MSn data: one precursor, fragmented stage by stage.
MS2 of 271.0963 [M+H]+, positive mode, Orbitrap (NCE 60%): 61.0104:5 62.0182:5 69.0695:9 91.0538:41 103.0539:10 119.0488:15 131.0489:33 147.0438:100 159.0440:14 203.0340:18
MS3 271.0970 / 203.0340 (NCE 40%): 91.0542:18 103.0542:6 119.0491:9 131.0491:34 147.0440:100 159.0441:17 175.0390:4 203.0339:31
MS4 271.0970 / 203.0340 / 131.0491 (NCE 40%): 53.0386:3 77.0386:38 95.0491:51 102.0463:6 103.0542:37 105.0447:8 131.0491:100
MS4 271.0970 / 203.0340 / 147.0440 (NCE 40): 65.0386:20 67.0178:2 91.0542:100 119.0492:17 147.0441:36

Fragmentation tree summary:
C16H15O4+, minus C5H8 gives C11H7O4+, minus C2O2 gives C9H7O2+
formula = C16H14O4
np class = Shikimates and Phenylpropanoids / Coumarins / Furocoumarins
smiles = CC(C)=CCOc1c2ccoc2cc2oc(=O)ccc12
name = Isoimperatorin
